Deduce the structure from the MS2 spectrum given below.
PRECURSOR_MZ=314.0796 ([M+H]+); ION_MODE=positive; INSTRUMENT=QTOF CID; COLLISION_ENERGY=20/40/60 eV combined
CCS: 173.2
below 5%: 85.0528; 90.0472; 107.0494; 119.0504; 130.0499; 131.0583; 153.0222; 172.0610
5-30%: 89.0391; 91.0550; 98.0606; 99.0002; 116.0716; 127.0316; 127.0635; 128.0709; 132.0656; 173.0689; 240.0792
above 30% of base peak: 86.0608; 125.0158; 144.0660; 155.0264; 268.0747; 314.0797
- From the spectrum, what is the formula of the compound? C14H16ClNO5
- Putative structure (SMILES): Cc1cc(OCC(=O)N2CCOC(C(=O)O)C2)ccc1Cl
